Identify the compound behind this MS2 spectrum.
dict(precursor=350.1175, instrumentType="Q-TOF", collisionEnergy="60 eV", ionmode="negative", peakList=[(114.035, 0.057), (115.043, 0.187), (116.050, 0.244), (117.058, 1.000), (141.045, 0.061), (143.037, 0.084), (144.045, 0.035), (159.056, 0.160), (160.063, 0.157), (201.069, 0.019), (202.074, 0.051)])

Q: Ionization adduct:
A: [M-H]-
Q: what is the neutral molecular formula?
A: C16H21N3O4S
Q: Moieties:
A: imide, aniline nitrogen, sulfonamide, benzene ring, pyrrolidine
Q: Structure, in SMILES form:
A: CC1CCN(S(=O)(=O)Nc2ccc(C3CC(=O)NC(=O)C3)cc2)C1
Q: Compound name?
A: N-[4-(2,6-dioxopiperidin-4-yl)phenyl]-3-methylpyrrolidine-1-sulfonamide
